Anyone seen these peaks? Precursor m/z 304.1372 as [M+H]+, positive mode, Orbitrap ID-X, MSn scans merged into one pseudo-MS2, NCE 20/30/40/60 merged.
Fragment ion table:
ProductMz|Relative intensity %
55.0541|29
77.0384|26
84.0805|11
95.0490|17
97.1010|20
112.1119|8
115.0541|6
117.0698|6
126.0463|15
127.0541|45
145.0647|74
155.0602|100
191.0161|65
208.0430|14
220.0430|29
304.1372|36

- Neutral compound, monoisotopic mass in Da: 303.1293
- Formula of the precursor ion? C17H22NO2S+
- Identify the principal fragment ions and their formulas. 220.0430 C11H10NO2S+; 208.0430 C10H10NO2S+; 191.0161 C10H7O2S+; 127.0541 C10H7+; 126.0463 C10H6+; 97.1010 C7H13+; 77.0384 C6H5+; 55.0541 C4H7+
- Assign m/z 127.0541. C10H7+
- How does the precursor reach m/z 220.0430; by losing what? C6H12
- Structurally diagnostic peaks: 84.0805 = tetrahydropyridinium (piperidine type); 77.0384 = phenyl
- Formula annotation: C17H21NO2S
- Unsaturation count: 8
- What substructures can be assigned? sulfonamide; benzene ring; piperidine
- Molecular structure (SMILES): CCC1CCCCN1S(=O)(=O)c1ccc2ccccc2c1
